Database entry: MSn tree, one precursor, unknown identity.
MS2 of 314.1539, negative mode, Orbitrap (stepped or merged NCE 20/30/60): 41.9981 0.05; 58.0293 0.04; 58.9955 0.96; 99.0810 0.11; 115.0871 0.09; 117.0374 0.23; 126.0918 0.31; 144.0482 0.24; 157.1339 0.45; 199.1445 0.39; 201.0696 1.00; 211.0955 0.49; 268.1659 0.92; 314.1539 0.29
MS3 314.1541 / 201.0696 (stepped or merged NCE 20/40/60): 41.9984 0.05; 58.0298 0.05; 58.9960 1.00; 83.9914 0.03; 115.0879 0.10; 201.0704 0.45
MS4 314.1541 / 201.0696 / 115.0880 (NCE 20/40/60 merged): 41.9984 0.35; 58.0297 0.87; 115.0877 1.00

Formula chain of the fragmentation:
C14H24N3O3S-, minus C6H11NO gives C8H13N2O2S-, minus C3H2OS gives C5H11N2O-
adduct	[M-H]-
formula	C14H25N3O3S
smiles	CC(=O)NCCCNC(=O)C1CSCN1C(=O)C(C)(C)C
